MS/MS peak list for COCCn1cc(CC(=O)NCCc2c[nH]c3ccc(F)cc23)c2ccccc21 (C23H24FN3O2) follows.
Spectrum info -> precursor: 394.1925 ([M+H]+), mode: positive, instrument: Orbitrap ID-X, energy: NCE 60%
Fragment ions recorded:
**abundant (> 30 %)** 59.049 130.065 162.072 188.107
**less abundant (5–30 %)** 115.054 156.081 158.097
**low abundance (≤ 5 %)** 142.065
